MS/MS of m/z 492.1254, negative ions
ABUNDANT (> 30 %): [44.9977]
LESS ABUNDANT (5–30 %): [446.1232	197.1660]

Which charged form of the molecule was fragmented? [M+HCOO]-. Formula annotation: C20H26BrN5O2. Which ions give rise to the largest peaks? 197.1660 C11H21N2O-. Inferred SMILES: CCCC(C)NC(=O)C1CCCN(C(=O)c2ccc(Br)cc2-n2cncn2)C1. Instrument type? Orbitrap ID-X. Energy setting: NCE 20.
